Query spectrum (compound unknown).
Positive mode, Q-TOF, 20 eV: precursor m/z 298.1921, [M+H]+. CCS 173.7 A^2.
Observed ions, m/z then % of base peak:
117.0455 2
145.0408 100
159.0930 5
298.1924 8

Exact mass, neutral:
297.1841
Write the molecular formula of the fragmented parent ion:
C18H24N3O+
Fragmentation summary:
145.0408 C8H5N2O+
m/z 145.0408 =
C8H5N2O+
Going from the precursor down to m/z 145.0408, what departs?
C10H19N
Which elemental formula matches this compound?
C18H23N3O
DBE:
9
Can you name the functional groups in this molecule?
amide; benzene ring; pyrazole
What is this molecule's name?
N-(cyclohexylmethyl)-N-cyclopropyl-1H-indazole-4-carboxamide
Q: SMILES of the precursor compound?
C1(N(CC2CCCCC2)C(=O)c2cccc3[nH]ncc23)CC1
